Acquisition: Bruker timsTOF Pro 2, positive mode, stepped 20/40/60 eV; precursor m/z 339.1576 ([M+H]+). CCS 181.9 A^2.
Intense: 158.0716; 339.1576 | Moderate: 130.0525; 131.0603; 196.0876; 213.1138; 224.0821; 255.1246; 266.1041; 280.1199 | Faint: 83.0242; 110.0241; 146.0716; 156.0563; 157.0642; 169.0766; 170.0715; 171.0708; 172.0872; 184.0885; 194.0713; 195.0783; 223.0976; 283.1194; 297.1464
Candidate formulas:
C9H20ClFN10O (+2.7 ppm), C17H18N6O2 (+3.5 ppm), C14H22ClF3N4 (+5.4 ppm), C11H23FN6O3S (-9.8 ppm); 51 CHNOPSFCl formulas within 10 ppm
Elemental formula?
C17H18N6O2
So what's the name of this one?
N-[3-(3-methyl-1,2,4-oxadiazol-5-yl)-1-(1,6-naphthyridin-4-yl)pyrrolidin-3-yl]acetamide
Top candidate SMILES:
Cc1noc(C2(NC(C)=O)CCN(c3ccnc4ccncc34)C2)n1
